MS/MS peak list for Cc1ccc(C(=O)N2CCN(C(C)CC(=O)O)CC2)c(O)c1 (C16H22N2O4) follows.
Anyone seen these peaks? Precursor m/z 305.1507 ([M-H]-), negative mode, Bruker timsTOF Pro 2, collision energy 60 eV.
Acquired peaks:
Abundant [>30%] | 107.0509
Less abundant [5-30%] | 106.0435 135.0444
Low abundance [<5%] | 219.1139 164.0699 116.0499 92.0256 121.0632 158.0625 134.0338 105.0365 162.0571 131.0518
Ion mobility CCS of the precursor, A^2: 170.6
